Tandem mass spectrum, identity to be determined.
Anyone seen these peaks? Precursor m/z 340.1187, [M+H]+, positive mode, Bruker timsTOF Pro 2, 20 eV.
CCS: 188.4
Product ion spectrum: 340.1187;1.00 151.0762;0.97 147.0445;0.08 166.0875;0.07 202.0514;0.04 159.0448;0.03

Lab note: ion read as [M+H]+, so M = 340.1187 - 1.0073 = 339.1114 Da.
Mass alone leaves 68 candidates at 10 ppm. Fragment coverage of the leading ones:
C12H17N7O3S +0.2 ppm, 100%
C16H18FNO6 -1.2 ppm, 100%
C19H17NO5 +2.2 ppm, 100%
C14H18ClN5O3 +4.7 ppm, 100%
C13H18N5O4P +5.3 ppm, 100%
Tied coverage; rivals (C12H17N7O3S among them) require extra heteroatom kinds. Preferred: C19H17NO5, +2.2 ppm, RDBE 12.
Diagnostic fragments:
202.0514 C11H8NO3+, loss of C8H10O2
166.0875 C9H12NO2+, loss of C10H6O3
151.0762 C9H11O2+, loss of C10H7NO3
147.0445 C9H7O2+, loss of C10H11NO3
Assign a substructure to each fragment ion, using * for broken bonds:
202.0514 *CNC(=O)c1cc(=O)c2ccccc2o1
166.0875 *NCc1ccc(OC)c(OC)c1
151.0762 *Cc1ccc(OC)c(OC)c1
147.0445 *c1cc(=O)c2ccccc2o1
The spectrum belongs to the C19H17NO5 compound COc1ccc(CNC(=O)c2cc(=O)c3ccccc3o2)cc1OC.
